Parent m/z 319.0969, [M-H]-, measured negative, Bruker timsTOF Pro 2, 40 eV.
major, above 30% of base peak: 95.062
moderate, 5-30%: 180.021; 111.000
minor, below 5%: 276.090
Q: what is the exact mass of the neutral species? 320.1040. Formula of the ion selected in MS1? C15H16ClN4O2-. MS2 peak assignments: 276.090 C14H15ClN3O-; 180.021 C9H7ClNO-; 111.000 C6H4Cl-; 95.062 C5H7N2-. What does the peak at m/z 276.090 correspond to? C14H15ClN3O-. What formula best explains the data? C15H17ClN4O2. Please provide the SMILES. Cc1c(C(=O)NC(C)(C(N)=O)c2cccc(Cl)c2)cnn1C.
